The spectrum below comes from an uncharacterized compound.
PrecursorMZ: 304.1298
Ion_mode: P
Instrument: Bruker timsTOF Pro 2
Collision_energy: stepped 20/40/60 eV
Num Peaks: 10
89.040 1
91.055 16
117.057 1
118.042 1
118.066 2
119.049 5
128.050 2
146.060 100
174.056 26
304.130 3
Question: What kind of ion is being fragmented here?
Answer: [M+H]+
Question: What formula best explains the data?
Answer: C15H17N3O4
Question: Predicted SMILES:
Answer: NC(=O)C1CN(C(=O)CN2Cc3ccccc3C2=O)CCO1
